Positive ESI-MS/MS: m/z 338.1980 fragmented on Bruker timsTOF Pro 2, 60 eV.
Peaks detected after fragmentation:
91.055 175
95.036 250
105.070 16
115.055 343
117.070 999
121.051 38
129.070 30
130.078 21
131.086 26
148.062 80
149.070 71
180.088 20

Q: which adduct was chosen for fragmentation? [M+H]+. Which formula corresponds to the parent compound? C19H23N5O. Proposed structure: COCc1cc(NC2c3ccccc3CCCC2C)n2ncnc2n1.
